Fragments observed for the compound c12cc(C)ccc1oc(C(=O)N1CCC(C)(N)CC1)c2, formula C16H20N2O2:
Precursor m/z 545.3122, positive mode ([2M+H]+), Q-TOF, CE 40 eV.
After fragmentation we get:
strong (>30%): 256.134 [C16H18NO2+]
medium (5-30%): 159.044 [C10H7O2+] 273.161 [C16H21N2O2+]
weak (<5%): 188.073
Ion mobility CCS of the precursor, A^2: 291.1
